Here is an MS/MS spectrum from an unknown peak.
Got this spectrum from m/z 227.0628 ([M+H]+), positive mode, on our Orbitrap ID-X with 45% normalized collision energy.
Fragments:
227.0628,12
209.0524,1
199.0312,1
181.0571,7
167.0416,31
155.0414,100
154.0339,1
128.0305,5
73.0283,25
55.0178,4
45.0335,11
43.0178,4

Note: [M+H]+ assumed; M = 227.0628 - 1.0073 = 226.0555 Da.
Candidates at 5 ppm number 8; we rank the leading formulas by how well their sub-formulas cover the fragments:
C10H8F2N2O2 +0.6 ppm, 100%
C5H14N4O2S2 -1.3 ppm, 45%
C11H12FO2P -1.6 ppm, 41%
C7H9F3N2O3 -4.4 ppm, 23%
C12H12ClFO -2.4 ppm, 11%
C10H8F2N2O2 is favoured by the fragmentation data (+0.6 ppm; RDBE 7).
Breaking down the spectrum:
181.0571 C9H7F2N2+, loss of formic acid (or H2O + CO) (CH2O2)
167.0416 C8H5F2N2+, loss of acetic acid (C2H4O2)
155.0414 C7H5F2N2+, loss of C3H4O2
73.0283 C3H5O2+, loss of C7H4F2N2
55.0178 C3H3O+, loss of C7H6F2N2O
45.0335 C2H5O+, loss of C8H4F2N2O
43.0178 C2H3O+, loss of C8H6F2N2O
Parts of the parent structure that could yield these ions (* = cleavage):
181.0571 *CCn1cnc2cc(F)c(F)cc21
167.0416 *Cn1cnc2cc(F)c(F)cc21
155.0414 *n1cnc2cc(F)c(F)cc21
73.0283 *CCC(=O)O
It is 3-(5,6-difluoro-1H-1,3-benzodiazol-1-yl)propanoic acid, C10H8F2N2O2; SMILES string O=C(O)CCn1cnc2cc(F)c(F)cc21.
